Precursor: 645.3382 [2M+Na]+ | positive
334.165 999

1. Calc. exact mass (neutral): 311.1746
2. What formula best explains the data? C17H21N5O
3. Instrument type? Bruker timsTOF Pro 2
4. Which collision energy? 20 eV
5. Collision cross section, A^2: 251.4
